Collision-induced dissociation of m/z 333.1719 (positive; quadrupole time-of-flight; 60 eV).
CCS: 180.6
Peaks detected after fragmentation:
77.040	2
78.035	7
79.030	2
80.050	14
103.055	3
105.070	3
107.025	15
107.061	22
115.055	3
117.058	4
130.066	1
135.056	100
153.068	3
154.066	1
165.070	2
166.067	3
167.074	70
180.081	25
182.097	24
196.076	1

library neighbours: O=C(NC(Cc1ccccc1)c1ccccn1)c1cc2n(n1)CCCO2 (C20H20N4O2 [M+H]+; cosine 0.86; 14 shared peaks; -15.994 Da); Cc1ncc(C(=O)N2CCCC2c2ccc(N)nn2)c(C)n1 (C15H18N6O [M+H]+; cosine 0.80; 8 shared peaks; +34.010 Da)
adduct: [M+H]+
formula: C20H20N4O
groups: amide, benzene ring, pyridine, imidazole
smiles: O=C(NC(Cc1ccccc1)c1ccccn1)c1cn2c(n1)CCC2
